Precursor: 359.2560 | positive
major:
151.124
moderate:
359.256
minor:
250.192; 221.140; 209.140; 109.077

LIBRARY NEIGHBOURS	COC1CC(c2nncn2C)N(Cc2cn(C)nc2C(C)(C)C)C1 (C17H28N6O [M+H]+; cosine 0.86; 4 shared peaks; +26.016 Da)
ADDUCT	[M+H]+
FORMULA	C19H30N6O
SMILES	CCCn1nc(C)c(CN2CC(OC)CC2c2nnc3n2CCC3)c1C
INSTRUMENT	Bruker timsTOF Pro 2
COLLISION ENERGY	20 eV
CCS	272.0
